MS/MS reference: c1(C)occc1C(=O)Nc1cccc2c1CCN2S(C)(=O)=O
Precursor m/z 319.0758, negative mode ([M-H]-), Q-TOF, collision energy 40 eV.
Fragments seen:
m/z 131.062 (5) = C8H7N2-, m/z 157.041 (6) = C9H5N2O-, m/z 196.064 (2), m/z 197.073 (4) = C12H9N2O-, m/z 211.088 (5) = C13H11N2O-, m/z 213.080 (3) = C13H11NO2-, m/z 239.083 (100) = C14H11N2O2-
CCS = 173.8
